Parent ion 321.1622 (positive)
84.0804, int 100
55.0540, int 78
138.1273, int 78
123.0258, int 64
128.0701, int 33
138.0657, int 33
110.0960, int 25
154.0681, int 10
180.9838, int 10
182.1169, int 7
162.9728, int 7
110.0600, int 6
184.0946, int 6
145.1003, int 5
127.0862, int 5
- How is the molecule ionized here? [M+H]+
- Possible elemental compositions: C12H24F4N2OS (+1.2 ppm), C10H21FN8OS (+1.9 ppm), C17H24N2O2S (-2.9 ppm), C14H26Cl2N4 (+4.6 ppm); 18 CHNOPSFCl formulas within 5 ppm
- Chemical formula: C17H24N2O2S
- Can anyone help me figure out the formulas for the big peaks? 138.1273 C9H16N+; 128.0701 C6H10NO2+; 123.0258 C7H7S+; 84.0804 C5H10N+; 55.0540 C4H7+
- Substructure-indicative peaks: 84.0804 = tetrahydropyridinium (piperidine type)
- Compound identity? rac-4-cyclobutoxy-N-[(1R,2S)-2-(thiophen-3-yl)cyclopropyl]piperidine-1-carboxamide
- Any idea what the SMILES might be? O=C(NC1CC1c1ccsc1)N1CCC(OC2CCC2)CC1
- MS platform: Orbitrap ID-X
- CE: NCE 30%
